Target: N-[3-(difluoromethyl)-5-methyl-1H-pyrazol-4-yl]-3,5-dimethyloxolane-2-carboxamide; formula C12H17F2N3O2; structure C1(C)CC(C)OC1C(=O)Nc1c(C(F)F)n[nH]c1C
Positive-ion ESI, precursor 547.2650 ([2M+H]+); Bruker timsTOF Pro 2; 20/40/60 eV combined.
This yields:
tall [>30%]: [254.1305 [C12H17FN3O2+] 99.0818 [C6H11O+]]
medium [5-30%]: [236.1211 136.0517]
short [<5%]: [190.1000 150.0663 [C7H8N3O+] 148.0683 [C5H8F2N3+] 109.0660]
